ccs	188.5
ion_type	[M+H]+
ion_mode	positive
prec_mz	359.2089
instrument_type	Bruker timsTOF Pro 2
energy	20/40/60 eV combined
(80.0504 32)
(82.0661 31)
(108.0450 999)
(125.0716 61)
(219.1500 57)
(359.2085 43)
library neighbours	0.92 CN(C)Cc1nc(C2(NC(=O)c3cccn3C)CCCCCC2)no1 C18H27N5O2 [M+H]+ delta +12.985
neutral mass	358.2005
formula	C19H26N4O3
smiles	Cn1ccc(C(=O)NC2(c3noc(C4CCCO4)n3)CCCCCC2)c1
